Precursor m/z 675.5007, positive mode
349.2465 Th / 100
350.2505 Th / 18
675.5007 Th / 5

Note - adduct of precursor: [2M+Na]+. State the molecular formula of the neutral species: C18H34N2O3. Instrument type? Bruker timsTOF Pro 2. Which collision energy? 20 eV. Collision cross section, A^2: 256.6.
